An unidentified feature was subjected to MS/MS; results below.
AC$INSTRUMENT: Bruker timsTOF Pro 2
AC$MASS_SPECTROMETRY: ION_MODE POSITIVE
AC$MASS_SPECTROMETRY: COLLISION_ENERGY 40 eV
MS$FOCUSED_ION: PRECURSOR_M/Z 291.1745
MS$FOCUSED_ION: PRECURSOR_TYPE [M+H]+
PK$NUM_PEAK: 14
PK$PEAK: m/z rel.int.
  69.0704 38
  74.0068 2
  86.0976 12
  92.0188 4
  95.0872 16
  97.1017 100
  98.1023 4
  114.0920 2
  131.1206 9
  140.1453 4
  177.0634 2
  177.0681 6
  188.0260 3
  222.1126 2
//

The [M+H]+ assignment implies a neutral mass of 291.1745 - 1.0073 = 290.1672 Da.
Accurate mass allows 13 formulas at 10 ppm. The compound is C13H26N2O3S (+2.8 ppm, 2 rings plus double bonds).
Major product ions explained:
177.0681 C6H13N2O2S+, loss of C7H14O
97.1017 C7H13+, loss of C6H14N2O3S
95.0872 C7H11+, loss of C6H16N2O3S
86.0976 C5H12N+, loss of C8H15NO3S
69.0704 C5H9+, loss of C8H18N2O3S
Note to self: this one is CCCNC(=O)C(C)NS(=O)(=O)CC1CCCCC1, C13H26N2O3S.
